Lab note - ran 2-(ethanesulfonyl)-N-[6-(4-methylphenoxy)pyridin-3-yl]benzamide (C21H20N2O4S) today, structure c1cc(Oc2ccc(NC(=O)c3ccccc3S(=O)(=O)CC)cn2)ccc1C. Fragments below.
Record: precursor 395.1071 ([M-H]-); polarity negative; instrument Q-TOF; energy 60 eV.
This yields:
n	M/Z	I(rel)
1	63.9643	4
2	93.0017	5
3	103.0561	19
4	108.0335	100
5	141.0017	3
6	195.0123	11
7	199.0867	2
Collision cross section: 202.8
